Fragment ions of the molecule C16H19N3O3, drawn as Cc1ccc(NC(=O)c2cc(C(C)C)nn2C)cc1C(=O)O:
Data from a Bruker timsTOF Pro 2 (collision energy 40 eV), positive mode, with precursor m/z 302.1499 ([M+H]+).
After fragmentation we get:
[m/z 242.093, Int. 33 <C13H12N3O2+> | m/z 214.098, Int. 16 <C12H12N3O+> | m/z 151.087, Int. 100 <C8H11N2O+> | m/z 150.056, Int. 19 <C8H8NO2+> | m/z 132.045, Int. 39 <C8H6NO+> | m/z 125.108, Int. 16 <C7H13N2+> | m/z 109.040, Int. 46 <C5H5N2O+> | m/z 83.061, Int. 69 <C4H7N2+>]
CCS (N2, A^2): 179.2
